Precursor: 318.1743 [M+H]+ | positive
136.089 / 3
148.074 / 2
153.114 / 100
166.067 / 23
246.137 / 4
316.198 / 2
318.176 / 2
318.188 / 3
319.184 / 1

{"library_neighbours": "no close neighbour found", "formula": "C16H23N5S", "groups": "secondary amine, thiazole", "smiles": "C1CCc2nnc(CNC3CCCc4nc(CC)sc43)n2C1", "instrument": "Bruker timsTOF Pro 2", "collision_energy": "20 eV", "ccs": "174.6"}
